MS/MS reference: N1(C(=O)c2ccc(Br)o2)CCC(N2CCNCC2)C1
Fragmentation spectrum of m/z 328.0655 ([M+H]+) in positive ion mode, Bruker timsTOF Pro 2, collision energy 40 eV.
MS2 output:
strong (>30%): 172.9240 [C5H2BrO2+] 241.9812 [C9H9BrNO2+]
medium (5-30%): 215.9661 [C7H7BrNO2+] 300.0361 [C11H15BrN3O2+] 162.0549 [C9H8NO2+] 87.0918 [C4H11N2+]
weak (<5%): 111.0916 [C6H11N2+] 83.0613 [C4H7N2+] 96.0446 [C5H6NO+] 84.0679 [C4H8N2+] 134.0604 [C8H8NO+] 116.9333 [C3H2Br+] 215.9472
